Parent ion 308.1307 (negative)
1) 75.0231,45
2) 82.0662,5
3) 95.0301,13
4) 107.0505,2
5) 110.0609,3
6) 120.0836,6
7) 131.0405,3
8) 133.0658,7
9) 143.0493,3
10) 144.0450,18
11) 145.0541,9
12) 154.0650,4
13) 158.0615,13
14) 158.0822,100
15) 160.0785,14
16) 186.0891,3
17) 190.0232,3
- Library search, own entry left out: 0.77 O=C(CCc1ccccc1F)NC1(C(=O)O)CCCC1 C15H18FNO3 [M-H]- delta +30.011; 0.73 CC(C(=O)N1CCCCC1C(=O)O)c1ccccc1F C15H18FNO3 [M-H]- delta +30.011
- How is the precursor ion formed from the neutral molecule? [M-H]-
- Neutral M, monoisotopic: 309.1376
- Candidate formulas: C16H20FNO4 (+1.1 ppm), C9H17F6N5 (-2.7 ppm), C11H24ClN5OS (-3.3 ppm); 31 CHNOPSFCl formulas within 10 ppm
- Which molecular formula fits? C16H20FNO4
- Main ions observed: 158.0822 C7H12NO3-; 158.0615 C10H8NO-; 144.0450 C9H6NO-; 95.0301 C6H4F-; 75.0231 C6H3-
- Substructures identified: carboxylic acid, amide, benzene ring, aryl fluoride
- Name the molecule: 2-[2-(2-fluorophenyl)-N-(oxan-4-yl)propanamido]acetic acid
- Translate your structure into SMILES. CC(C(=O)N(CC(=O)O)C1CCOCC1)c1ccccc1F
- Instrument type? Bruker timsTOF Pro 2
- Which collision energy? 60 eV
- Collision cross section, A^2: 186.4
